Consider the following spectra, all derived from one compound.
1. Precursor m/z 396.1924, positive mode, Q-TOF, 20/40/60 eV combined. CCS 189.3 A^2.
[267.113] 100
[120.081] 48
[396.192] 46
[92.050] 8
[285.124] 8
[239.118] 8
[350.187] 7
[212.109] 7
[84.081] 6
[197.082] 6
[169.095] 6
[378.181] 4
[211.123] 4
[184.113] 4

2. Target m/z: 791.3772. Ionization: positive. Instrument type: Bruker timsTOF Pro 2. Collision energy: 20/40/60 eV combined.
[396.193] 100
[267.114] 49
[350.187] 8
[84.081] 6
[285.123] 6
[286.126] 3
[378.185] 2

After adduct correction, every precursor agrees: 395.1851 from 396.1924 as [M+H]+, 395.1850 from 791.3772 as [2M+H]+.
Write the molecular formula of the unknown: C22H25N3O4. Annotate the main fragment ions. from the [M+H]+ precursor, 285.124 C16H17N2O3+; 267.113 C16H15N2O2+; 239.118 C15H15N2O+; 120.081 C8H10N+; 92.050 C6H6N+. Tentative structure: C(=O)(Nc1cccc(C(=O)N2CCCCC2C(=O)O)c1)C(C)(C)c1cccnc1.
